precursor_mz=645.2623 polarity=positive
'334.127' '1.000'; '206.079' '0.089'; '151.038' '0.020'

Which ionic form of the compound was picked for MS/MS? [2M+Na]+. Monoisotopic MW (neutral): 311.1369. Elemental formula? C15H21NO6. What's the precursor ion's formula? C30H42N2NaO12+. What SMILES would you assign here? C(c1cc(C(=O)OC)c(C)o1)N(C)C(=O)C1(CO)CCCO1. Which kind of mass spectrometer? Bruker timsTOF Pro 2. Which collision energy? 60 eV. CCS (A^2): 235.3.
